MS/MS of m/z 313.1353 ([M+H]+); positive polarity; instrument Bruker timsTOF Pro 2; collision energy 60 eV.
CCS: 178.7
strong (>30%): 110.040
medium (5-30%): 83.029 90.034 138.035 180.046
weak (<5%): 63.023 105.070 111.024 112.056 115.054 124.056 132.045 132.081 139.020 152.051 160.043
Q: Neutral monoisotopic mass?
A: 312.1274
Q: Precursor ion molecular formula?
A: C18H18FN2O2+
Q: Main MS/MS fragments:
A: 180.046 C9H7FNO2+; 152.051 C8H7FNO+; 138.035 C7H5FNO+; 110.040 C6H5FN+; 90.034 C6H4N+
Q: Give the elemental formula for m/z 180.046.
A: C9H7FNO2+
Q: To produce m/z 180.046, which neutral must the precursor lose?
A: C9H11N
Q: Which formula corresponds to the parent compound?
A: C18H17FN2O2
Q: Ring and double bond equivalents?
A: 11
Q: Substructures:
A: amide; benzene ring; aryl fluoride
Q: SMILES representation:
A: CC(=O)Nc1cc(C(=O)Nc2ccc3c(c2)CCC3)ccc1F
